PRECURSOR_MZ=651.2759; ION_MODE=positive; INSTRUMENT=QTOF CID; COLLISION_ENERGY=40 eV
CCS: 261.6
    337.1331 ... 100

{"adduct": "[2M+Na]+", "formula": "C18H19FN2O2", "rdbe": "10"}
